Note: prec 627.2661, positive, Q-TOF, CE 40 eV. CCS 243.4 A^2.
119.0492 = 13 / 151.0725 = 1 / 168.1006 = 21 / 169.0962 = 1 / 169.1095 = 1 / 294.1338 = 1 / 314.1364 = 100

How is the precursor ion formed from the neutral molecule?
[2M+H]+
Determine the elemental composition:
C16H18F3NO2
Product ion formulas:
314.1364 C16H19F3NO2+; 168.1006 C7H13F3N+; 119.0492 C8H7O+
Tentative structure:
O=C(NC1CCCCC1C(F)(F)F)C1Cc2ccccc2O1
